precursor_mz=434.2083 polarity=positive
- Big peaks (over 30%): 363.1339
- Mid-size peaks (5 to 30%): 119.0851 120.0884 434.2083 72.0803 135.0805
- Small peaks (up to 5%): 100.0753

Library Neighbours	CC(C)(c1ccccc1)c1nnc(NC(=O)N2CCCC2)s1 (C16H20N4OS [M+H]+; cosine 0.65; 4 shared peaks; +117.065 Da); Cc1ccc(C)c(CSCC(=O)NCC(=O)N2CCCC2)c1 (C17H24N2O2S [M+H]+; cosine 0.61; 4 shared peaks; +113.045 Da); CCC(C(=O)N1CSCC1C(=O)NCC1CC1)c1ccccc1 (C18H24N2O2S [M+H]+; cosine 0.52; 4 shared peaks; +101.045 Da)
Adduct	[M+H]+
Candidate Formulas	C25H27N3O4 (+2.0 ppm), C16H34Cl2FN5O3 (-2.9 ppm), C12H29F2N9O4S (-4.9 ppm); 62 CHNOPSFCl formulas within 5 ppm
Formula	C25H27N3O4
Fragments	363.1339 C21H19N2O4+; 72.0803 C4H10N+
Groups	lactone, alcohol, secondary amine, benzene ring, pyridine
Name	Belotecan
Smiles	CCC1(O)C(=O)OCc2c1cc1n(c2=O)Cc2c-1nc1ccccc1c2CCNC(C)C
Instrument	Orbitrap ID-X
Collision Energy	30% (normalized)
